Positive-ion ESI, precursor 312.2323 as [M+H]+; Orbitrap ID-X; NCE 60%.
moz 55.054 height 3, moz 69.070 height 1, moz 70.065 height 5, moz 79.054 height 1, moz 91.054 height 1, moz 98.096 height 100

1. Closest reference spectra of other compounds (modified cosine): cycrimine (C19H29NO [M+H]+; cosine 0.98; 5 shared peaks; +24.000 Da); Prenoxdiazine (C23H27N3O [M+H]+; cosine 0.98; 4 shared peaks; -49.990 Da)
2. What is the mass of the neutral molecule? 311.2249
3. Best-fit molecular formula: C21H29NO
4. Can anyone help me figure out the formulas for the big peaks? 98.096 C6H12N+; 70.065 C4H8N+
5. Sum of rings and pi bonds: 8
6. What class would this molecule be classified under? Organic nitrogen compounds > Organonitrogen compounds > Amines
7. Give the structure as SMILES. OC(CCN1CCCCC1)(c1ccccc1)C1CC2C=CC1C2
8. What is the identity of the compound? biperiden
